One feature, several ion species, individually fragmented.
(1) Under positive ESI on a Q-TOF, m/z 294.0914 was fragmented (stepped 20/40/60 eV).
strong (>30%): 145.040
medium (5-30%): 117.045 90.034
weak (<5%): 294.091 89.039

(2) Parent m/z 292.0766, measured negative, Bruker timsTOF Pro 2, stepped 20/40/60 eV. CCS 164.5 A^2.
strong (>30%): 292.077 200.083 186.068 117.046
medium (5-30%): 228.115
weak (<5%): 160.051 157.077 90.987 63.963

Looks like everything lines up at 293.0841 from 294.0914 as [M+H]+, 293.0839 from 292.0766 as [M-H]- neutral.
formula	C13H15N3O3S
fragments	from the [M+H]+ precursor, 145.040 C8H5N2O+; 117.045 C7H5N2+
smiles	O=S1(=O)CCN(C(=O)c2n[nH]c3ccccc23)CC1C
name	4-(1H-indazole-3-carbonyl)-2-methyl-1lambda6-thiomorpholine-1,1-dione
